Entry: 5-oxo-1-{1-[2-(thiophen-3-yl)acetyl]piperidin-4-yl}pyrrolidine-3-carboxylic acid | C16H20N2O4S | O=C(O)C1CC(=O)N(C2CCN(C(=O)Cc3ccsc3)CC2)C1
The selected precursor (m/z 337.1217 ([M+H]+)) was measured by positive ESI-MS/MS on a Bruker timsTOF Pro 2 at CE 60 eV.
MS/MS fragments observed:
Tall (above 30% of base peak) | 97.0112
Medium (5-30%) | 84.0822, 96.0809, 168.0659
Short (below 5%) | 82.0663, 156.0656, 130.0519
